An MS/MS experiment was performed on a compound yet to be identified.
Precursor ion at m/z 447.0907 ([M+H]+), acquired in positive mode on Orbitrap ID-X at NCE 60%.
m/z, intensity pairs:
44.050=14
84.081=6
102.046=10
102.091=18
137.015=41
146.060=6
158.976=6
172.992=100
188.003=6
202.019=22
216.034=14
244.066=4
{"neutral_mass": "446.0834", "precursor_ion": "C19H25Cl2N2O4S+", "fragments": "202.019 C9H10Cl2N+, 172.992 C8H7Cl2+, 137.015 C8H6Cl+", "formula": "C19H24Cl2N2O4S", "rdbe": "8", "class": "Sulfanilides", "groups": "alcohol; tertiary amine; aniline nitrogen; sulfonamide; benzene ring; aryl chloride", "smiles": "CN(CCc1ccc(Cl)c(Cl)c1)CC(O)COc1ccc(NS(C)(=O)=O)cc1"}
